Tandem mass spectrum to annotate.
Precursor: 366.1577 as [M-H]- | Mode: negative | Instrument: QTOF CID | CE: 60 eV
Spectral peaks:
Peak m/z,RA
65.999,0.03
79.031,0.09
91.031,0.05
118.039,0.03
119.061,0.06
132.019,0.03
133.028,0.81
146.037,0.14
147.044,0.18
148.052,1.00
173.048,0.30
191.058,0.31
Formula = C19H21N5O3
Smiles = Oc1c(C(=O)NCc2ccc(NC(=O)C(C)C)cc2)cnc2c1cnn2C
